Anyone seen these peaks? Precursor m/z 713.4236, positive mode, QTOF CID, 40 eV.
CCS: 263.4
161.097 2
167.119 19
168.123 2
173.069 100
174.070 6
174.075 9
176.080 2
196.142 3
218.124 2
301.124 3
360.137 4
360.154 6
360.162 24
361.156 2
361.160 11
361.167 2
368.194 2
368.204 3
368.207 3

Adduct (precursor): [2M+Na]+
Monoisotopic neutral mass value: 345.2165
Formula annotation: C18H27N5O2
Calculated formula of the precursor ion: C36H54N10NaO4+
Best-matching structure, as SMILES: CCn1cc(C2OCCCC2NCc2ccc(C(=O)N(C)C)[nH]2)cn1
